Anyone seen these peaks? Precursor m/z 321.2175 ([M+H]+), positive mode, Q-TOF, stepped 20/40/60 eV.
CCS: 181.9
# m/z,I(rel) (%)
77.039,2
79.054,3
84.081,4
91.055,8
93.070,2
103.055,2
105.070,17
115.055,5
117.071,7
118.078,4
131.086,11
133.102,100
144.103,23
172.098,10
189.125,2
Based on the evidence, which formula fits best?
C18H28N2O3
Can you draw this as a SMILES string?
COCC(=O)NC(C(=O)NC(C)c1cccc(C)c1C)C(C)C
